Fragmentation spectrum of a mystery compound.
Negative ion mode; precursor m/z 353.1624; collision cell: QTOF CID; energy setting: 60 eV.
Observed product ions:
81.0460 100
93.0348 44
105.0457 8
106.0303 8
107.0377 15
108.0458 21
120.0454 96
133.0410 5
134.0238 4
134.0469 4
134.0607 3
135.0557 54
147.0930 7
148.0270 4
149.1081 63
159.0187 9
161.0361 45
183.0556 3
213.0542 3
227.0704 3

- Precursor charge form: [M-H]-
- What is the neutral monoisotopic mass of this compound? 354.1692
- Molecular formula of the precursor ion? C19H21N4O3-
- Annotated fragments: 161.0361 C8H5N2O2-, 149.1081 C9H13N2-, 135.0557 C7H7N2O-, 120.0454 C7H6NO-, 81.0460 C4H5N2-
- From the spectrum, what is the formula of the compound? C19H22N4O3
- Present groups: amide; lactam; benzene ring; pyrazole
- Structure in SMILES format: O1CC(=O)N(C)c2cc(NC(=O)c3cnn(C4CCCC4)c3C)ccc21
- Compound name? 1-cyclopentyl-5-methyl-N-(4-methyl-3-oxo-3,4-dihydro-2H-1,4-benzoxazin-6-yl)-1H-pyrazole-4-carboxamide
